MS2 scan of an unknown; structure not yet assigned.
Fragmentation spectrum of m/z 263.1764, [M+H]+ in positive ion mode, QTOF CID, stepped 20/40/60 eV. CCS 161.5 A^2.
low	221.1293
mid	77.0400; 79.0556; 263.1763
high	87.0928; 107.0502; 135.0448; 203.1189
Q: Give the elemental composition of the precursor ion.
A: C15H23N2O2+
Q: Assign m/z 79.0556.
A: C6H7+
Q: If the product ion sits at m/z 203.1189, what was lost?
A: C3H8O
Q: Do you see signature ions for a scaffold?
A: 77.0400 = phenyl
Q: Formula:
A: C15H22N2O2
Q: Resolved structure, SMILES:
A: CC(C)Oc1ccccc1CC(=O)N1CCNCC1
Q: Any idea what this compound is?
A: 1-(piperazin-1-yl)-2-[2-(propan-2-yloxy)phenyl]ethan-1-one
